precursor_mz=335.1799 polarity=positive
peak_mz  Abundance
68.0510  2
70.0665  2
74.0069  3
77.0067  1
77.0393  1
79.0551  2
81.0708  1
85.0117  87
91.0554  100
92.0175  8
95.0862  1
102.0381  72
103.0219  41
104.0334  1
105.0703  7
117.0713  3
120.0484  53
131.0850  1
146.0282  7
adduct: [M+H]+
formula: C18H26N2O2S
diagnostic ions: 91.0554 = benzyl/tropylium
groups: urea, benzene ring
smiles: O=C(NCC1(Cc2ccccc2)CCCC1)NC1CCS(=O)C1
name: 3-[(1-benzylcyclopentyl)methyl]-1-(1-oxo-1lambda4-thiolan-3-yl)urea
instrument: Bruker timsTOF Pro 2
collision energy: 60 eV
ccs: 260.9
